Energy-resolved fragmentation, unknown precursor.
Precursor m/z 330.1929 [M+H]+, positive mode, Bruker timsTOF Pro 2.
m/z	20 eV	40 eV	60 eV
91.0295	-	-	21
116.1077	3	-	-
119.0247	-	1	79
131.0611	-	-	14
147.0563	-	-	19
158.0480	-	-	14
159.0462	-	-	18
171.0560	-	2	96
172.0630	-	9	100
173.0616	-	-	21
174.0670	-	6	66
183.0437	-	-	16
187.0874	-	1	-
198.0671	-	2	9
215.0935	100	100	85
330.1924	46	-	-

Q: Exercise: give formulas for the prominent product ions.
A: 215.0935 C11H11N4O+; 174.0670 C9H8N3O+; 171.0560 C10H7N2O+; 147.0563 C8H7N2O+; 119.0247 C6H3N2O+; 91.0295 C5H3N2+
Q: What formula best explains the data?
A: C17H23N5O2
Q: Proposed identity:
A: N-[6-(3,5-dimethyl-1H-pyrazol-1-yl)pyridin-3-yl]-3-hydroxy-2-methylpiperidine-1-carboxamide
Q: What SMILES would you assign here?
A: Cc1cc(C)n(-c2ccc(NC(=O)N3CCCC(O)C3C)cn2)n1
